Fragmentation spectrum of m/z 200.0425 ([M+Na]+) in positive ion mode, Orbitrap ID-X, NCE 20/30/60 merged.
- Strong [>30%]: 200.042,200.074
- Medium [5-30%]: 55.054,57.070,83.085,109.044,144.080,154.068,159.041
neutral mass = 177.0538
candidate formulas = C8H7N3O2 (-3.1 ppm)
formula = C8H7N3O2
smiles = Cn1c(C(=O)O)nc2ncccc21
